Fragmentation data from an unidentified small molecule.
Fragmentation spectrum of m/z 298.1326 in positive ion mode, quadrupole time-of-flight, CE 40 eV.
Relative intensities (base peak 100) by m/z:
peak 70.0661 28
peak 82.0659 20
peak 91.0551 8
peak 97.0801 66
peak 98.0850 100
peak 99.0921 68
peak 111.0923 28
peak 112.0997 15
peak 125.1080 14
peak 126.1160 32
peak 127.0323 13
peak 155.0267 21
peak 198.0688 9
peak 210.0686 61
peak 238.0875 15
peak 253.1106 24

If [M+H]+ is correct, the neutral compound is 298.1326 - 1.0073 = 297.1253 Da.
Formula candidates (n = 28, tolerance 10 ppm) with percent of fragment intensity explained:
C14H20ClN3O2 +3.1 ppm, 87%
C13H20N3O3P +3.7 ppm, 87%
C12H16FN5O3 +5.4 ppm, 87%
No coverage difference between C14H20ClN3O2 and C13H20N3O3P was observed; formula = C14H20ClN3O2 (+3.1 ppm, RDBE 6).
Fragment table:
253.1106 C13H18ClN2O+, loss of formamide (or NH3 + CO) (CH3NO)
210.0686 C11H13ClNO+, loss of C3H8N2O
126.1160 C7H14N2+, loss of C7H7ClNO2
111.0923 C6H11N2+, loss of C8H10ClNO2
99.0921 C5H11N2+, loss of C9H10ClNO2
98.0850 C5H10N2+, loss of C9H11ClNO2
70.0661 C4H8N+, loss of C10H13ClN2O2
Proposed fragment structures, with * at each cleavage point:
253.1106 *CN1CCN(CCOc2ccc(Cl)cc2)CC1
126.1160 *CCN1CCN(C*)CC1
Result: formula C14H20ClN3O2, SMILES NC(=O)CN1CCN(CCOc2ccc(Cl)cc2)CC1
